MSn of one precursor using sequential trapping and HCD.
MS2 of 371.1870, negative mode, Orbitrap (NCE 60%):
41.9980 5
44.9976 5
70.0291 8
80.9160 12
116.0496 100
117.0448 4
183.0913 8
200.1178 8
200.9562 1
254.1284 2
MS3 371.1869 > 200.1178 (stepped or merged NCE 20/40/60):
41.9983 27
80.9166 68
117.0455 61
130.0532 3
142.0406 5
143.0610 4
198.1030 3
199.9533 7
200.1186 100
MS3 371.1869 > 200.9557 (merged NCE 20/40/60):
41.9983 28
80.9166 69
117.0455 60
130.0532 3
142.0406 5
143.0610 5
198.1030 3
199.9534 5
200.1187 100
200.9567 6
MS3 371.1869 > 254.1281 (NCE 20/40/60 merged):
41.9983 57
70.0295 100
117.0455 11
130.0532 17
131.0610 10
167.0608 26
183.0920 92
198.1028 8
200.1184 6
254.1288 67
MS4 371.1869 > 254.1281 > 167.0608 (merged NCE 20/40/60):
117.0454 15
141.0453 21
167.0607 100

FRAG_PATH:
C23H23N4O- -(C11H9NO)-> C12H14N3-
C23H23N4O- -(C8H7N)-> C15H16N3O- -(C4H9NO)-> C11H7N2-
ADDUCT	[M-H]-
FORMULA	C23H24N4O
SMILES	O=C(CCn1ccc2ccccc21)N1CCCCC1c1nc2ccccc2[nH]1
